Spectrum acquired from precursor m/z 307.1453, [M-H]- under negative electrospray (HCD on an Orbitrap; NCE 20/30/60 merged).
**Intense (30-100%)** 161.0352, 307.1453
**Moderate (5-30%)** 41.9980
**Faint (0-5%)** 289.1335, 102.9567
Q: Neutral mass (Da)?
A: 308.1525
Q: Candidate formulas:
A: C19H20N2O2 (+0.3 ppm), C11H21F5N2O2 (+0.8 ppm), C9H18F2N8O2 (+1.6 ppm), C14H23F3N2S (-2.7 ppm), C14H20F4N2O (+4.5 ppm); 13 CHNOPSFCl formulas within 5 ppm
Q: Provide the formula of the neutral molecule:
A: C19H20N2O2
Q: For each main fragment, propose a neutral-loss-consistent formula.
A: 289.1335 C19H17N2O-, 161.0352 C8H5N2O2-, 41.9980 CNO-
Q: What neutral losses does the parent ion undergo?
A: H2O (water) to 289.1335
Q: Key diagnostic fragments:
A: 41.9980 = cyanate
Q: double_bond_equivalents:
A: 11
Q: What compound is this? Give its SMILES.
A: NC(=O)c1ccccc1NC(=O)C1(c2ccccc2)CCCC1
